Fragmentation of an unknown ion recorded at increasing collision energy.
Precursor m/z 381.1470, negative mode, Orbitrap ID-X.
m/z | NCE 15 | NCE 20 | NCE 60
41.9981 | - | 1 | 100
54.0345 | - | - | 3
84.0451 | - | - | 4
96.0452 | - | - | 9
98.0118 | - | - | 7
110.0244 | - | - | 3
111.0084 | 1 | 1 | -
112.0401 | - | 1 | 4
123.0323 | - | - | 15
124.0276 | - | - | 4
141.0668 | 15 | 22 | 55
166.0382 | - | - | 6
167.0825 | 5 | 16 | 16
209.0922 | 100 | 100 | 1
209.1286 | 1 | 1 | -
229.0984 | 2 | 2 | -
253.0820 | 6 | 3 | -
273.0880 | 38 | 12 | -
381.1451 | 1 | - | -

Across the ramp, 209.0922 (C10H13N2O3-) is the base peak at the low end and 41.9981 (CNO-) at the high end.
Which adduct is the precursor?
[M-H]-
What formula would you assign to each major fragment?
273.0880 C14H13N2O4-, 209.0922 C10H13N2O3-, 167.0825 C8H11N2O2-, 141.0668 C6H9N2O2-, 123.0323 C6H5NO2-, 41.9981 CNO-
Which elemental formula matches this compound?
C18H23FN2O6
Give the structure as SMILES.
CC(C)C(NC(=O)OCc1ccccc1)C(=O)NC(CC(=O)O)C(=O)CF
